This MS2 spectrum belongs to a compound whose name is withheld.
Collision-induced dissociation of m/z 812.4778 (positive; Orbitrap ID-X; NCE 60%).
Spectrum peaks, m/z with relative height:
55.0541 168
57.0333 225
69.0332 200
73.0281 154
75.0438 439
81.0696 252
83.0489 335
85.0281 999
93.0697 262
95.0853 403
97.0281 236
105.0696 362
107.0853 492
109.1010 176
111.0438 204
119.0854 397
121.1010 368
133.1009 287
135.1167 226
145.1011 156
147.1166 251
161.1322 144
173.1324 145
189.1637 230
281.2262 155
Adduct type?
[M+NH4]+
So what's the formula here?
C42H66O14
Predicted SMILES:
C12(C)CCC3C(C)(C)C(OC4OC(C)C(O)C(OC5OC(CO)C(O)C(O)C5O)C4O)CCC3(C)C1CC=C1C3C(C)C(C)CCC3(C(=O)O)CCC12C(=O)O
Compound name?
Quinovic acid glycoside 2
Usual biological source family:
Rubiaceae
